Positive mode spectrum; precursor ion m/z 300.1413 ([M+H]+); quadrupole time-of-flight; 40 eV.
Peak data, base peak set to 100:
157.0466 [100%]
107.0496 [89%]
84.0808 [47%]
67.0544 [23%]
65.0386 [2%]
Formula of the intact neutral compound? C15H19F2NO3. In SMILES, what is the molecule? COCC1CCC1NC(=O)Cc1ccc(OC(F)F)cc1.
